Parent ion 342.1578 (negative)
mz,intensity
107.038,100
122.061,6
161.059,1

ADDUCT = [M-H]-
NEUTRAL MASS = 343.1644
FORMULA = C17H21N5O3
SMILES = COc1cccc(CC(=O)NC2CC(=O)N(C)C2c2ccnn2C)n1
INSTRUMENT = Bruker timsTOF Pro 2
COLLISION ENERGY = 60 eV
CCS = 185.1
